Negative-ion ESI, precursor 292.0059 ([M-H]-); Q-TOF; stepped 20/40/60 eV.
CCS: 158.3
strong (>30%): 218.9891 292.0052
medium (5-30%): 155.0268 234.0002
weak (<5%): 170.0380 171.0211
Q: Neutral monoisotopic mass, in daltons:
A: 293.0125
Q: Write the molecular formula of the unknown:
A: C10H12ClNO5S
Q: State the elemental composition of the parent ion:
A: C10H11ClNO5S-
Q: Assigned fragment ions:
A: 234.0002 C8H9ClNO3S-; 218.9891 C8H8ClO3S-; 155.0268 C8H8ClO-
Q: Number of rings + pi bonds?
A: 5
Q: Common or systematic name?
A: 2-[3-chloro-5-(methoxymethyl)benzenesulfonamido]acetic acid
Q: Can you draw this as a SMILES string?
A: c1(COC)cc(Cl)cc(S(=O)(=O)NCC(=O)O)c1
